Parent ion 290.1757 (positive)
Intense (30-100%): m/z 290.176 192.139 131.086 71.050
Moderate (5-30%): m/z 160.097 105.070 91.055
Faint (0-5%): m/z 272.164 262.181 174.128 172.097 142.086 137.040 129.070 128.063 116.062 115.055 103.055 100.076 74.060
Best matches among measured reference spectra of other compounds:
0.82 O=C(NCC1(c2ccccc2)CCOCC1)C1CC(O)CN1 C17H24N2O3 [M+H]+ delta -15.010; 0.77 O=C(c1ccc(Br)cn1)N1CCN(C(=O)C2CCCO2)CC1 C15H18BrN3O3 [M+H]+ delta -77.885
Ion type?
[M+H]+
Monoisotopic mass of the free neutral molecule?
289.1678
Which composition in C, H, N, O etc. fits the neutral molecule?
C17H23NO3
SMILES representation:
O=C(C1CCCO1)N1CCOC(CCc2ccccc2)C1
Which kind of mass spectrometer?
Bruker timsTOF Pro 2
Collision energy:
20/40/60 eV combined
Collision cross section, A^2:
162.9
